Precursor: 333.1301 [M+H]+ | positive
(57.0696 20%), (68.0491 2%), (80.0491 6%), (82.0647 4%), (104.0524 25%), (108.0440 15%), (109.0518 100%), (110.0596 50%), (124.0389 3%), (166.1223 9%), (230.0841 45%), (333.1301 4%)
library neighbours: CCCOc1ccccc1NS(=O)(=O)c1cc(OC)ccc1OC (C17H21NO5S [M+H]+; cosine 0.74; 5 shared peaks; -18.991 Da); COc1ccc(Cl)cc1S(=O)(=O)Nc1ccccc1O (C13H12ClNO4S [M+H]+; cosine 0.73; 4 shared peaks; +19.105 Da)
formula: C14H24N2O3S2
fragments: 230.0841 C10H16NO3S+, 166.1223 C10H16NO+, 110.0596 C6H8NO+, 109.0518 C6H7NO+, 108.0440 C6H6NO+, 104.0524 C4H10NS+, 80.0491 C5H6N+, 57.0696 C4H9+
diagnostic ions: 57.0696 = butyl cation
smiles: CC(C)CS(=O)(=O)NCC(c1ccoc1)N1CCSCC1
instrument: Orbitrap ID-X
collision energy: 30% (normalized)
